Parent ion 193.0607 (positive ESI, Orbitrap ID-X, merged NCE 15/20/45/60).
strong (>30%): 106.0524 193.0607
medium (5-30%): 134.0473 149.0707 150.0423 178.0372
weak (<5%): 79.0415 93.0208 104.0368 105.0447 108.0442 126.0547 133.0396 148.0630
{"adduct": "[M+H]+", "neutral_losses": "CH3 (a methyl radical) to 178.0372; CO2 (carbon dioxide) to 149.0707", "formula": "C9H8N2O3", "rdbe": "7", "groups": "carboxylic acid; methoxy; pyridine; imidazole", "name": "7-METHOXYIMIDAZO[1,2-A]PYRIDINE-3-CARBOXYLIC ACID", "smiles": "COc1ccn2c(C(=O)O)cnc2c1"}
